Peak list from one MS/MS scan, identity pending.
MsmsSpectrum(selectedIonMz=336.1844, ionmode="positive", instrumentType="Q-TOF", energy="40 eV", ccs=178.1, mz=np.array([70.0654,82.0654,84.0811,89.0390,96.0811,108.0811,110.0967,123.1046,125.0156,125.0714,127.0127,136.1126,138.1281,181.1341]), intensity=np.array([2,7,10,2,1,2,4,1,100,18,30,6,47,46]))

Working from [M+H]+: M = 336.1844 - 1.0073 = 335.1771 Da.
For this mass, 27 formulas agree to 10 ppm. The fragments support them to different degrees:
C14H27FN3O3P -0.8 ppm, 88%
C18H26ClN3O +2.0 ppm, 89%
C17H26N3O2P +2.6 ppm, 89%
Both C18H26ClN3O and C17H26N3O2P annotate the same product ions, yet the formula is C18H26ClN3O (+2.0 ppm, RDBE 7).
Explained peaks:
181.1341 C10H17N2O+, loss of C8H10ClN
138.1281 C9H16N+, loss of C9H11ClN2O
136.1126 C9H14N+, loss of C9H13ClN2O
125.0714 C6H9N2O+, loss of C12H18ClN
125.0156 C7H6Cl+, loss of C11H21N3O; chlorobenzyl
84.0811 C5H10N+, loss of C13H17ClN2O; tetrahydropyridinium (piperidine type)
82.0654 C5H8N+, loss of C13H19ClN2O
Cleaved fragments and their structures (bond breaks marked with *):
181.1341 *C(=O)NC1CCN(CC(=C)C)CC1
138.1281 *C1CCN(CC(=C)C)CC1
136.1126 *C1CCN(CC(=C)C)CC1
125.0714 *C(=O)NC1CCN(*)CC1
Note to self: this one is C=C(C)CN1CCC(NC(=O)N(C)Cc2ccccc2Cl)CC1, C18H26ClN3O.
